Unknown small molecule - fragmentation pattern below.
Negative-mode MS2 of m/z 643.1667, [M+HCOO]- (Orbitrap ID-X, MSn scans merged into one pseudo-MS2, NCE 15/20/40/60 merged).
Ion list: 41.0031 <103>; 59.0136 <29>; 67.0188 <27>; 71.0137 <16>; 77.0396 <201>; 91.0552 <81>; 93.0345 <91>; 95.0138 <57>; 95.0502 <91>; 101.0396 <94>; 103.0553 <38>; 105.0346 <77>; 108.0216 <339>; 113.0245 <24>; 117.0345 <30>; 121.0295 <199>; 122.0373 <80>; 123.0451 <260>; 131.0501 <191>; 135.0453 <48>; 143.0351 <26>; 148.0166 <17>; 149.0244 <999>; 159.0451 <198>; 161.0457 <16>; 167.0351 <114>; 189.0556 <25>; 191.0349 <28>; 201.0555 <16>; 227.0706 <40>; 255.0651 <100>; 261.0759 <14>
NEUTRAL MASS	598.1686
PRECURSOR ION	C31H31O15-
FORMULA	C30H30O13
RDBE	16
CLASS	Saccharolipids
SMILES	O=C1C=CC(O)(CC(=O)OCC2OC(OC(=O)CC3(O)C=CC(=O)C=C3)C(OC(=O)Cc3ccccc3)C(O)C2O)C=C1
NAME	Jacaglabroside b
REPORTED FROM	Jacaranda glabra
